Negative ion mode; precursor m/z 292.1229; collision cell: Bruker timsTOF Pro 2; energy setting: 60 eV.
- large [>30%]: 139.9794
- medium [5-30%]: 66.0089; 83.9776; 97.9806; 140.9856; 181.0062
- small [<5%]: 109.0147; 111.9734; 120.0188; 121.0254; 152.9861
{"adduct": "[M-H]-", "formula": "C13H19N5OS", "rdbe": "7", "smiles": "Cc1nn2c(SCC3CCCCCC3)nnc2nc1O", "name": "3-[(cycloheptylmethyl)sulfanyl]-6-methyl-[1,2,4]triazolo[4,3-b][1,2,4]triazin-7-ol"}
